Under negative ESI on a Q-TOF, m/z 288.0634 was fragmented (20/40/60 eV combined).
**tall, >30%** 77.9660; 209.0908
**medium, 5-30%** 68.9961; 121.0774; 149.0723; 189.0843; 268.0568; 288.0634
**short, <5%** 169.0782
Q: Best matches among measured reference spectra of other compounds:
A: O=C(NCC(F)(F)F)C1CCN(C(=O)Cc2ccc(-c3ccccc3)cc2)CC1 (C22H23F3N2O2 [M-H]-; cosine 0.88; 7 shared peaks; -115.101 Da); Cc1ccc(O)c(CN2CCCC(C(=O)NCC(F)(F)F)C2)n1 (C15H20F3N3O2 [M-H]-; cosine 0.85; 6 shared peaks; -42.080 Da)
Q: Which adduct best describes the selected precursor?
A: [M-H]-
Q: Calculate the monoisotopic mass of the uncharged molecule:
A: 289.0708
Q: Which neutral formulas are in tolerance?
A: C8H14F3N3O3S (-0.4 ppm), C11H13F2N3O2S (+3.5 ppm), C10H15ClF3NO3 (+4.9 ppm), C13H12ClN5O (-8.2 ppm), C9H21FNO2PS2 (-9.9 ppm); 42 CHNOPSFCl formulas within 10 ppm
Q: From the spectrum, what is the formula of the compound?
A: C8H14F3N3O3S
Q: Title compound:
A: 1-sulfamoyl-N-(2,2,2-trifluoroethyl)piperidine-4-carboxamide
Q: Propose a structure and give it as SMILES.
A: NS(=O)(=O)N1CCC(C(=O)NCC(F)(F)F)CC1
